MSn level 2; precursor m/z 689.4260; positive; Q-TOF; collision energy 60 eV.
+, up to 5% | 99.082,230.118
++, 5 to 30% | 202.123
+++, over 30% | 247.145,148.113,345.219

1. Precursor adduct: [2M+H]+
2. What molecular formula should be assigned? C20H28N2O3
3. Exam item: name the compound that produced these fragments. N-(4-methyloxan-4-yl)-5-oxo-1-(2,4,6-trimethylphenyl)pyrrolidine-3-carboxamide
4. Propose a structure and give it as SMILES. Cc1cc(C)c(N2CC(C(=O)NC3(C)CCOCC3)CC2=O)c(C)c1
